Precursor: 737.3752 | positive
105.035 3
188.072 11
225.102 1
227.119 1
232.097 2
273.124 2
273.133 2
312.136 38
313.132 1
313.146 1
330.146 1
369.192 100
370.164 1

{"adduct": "[2M+H]+", "formula": "C20H24N4O3", "fragments": "369.192 C20H25N4O3+, 312.136 C17H18N3O3+, 188.072 C11H10NO2+", "diagnostic_ions": "105.035 = benzoyl", "smiles": "n1cc(C2CN(C(=O)c3ccc(C(=O)NC4CC4)cc3)CCO2)cn1CC", "instrument": "Bruker timsTOF Pro 2", "collision_energy": "20/40/60 eV combined", "ccs": "273.0"}
